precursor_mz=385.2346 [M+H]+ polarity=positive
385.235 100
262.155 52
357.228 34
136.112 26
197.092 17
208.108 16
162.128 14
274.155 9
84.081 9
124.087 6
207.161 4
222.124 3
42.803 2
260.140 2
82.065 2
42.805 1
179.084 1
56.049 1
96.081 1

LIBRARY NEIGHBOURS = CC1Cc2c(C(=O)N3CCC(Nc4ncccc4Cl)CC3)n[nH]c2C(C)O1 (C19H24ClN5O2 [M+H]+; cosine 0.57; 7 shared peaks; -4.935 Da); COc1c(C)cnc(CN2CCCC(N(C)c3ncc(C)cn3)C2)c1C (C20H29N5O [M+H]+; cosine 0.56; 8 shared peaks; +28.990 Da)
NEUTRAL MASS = 384.2274
FORMULA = C20H28N6O2
PRECURSOR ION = C20H29N6O2+
FRAGMENTS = 262.155 C14H20N3O2+; 222.124 C11H16N3O2+; 208.108 C10H14N3O2+; 207.161 C11H19N4+; 124.087 C6H10N3+; 84.081 C5H10N+
SMILES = CC1Cc2c(C(=O)N3CCC(n4nnc5c4CCCC5)CC3)n[nH]c2C(C)O1
INSTRUMENT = Orbitrap ID-X
COLLISION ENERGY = 15% (normalized)
